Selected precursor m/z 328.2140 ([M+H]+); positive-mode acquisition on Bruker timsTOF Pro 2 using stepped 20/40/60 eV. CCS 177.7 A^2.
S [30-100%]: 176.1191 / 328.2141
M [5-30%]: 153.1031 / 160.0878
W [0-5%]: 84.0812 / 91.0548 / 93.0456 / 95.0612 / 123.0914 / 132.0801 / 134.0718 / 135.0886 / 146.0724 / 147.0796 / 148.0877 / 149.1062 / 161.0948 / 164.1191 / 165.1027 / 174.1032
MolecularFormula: C18H25N5O. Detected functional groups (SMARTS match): aniline nitrogen, pyrazole, pyrimidine. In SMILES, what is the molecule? Cn1nccc1C1OCCC1CNc1ncnc2c1CCCCC2.
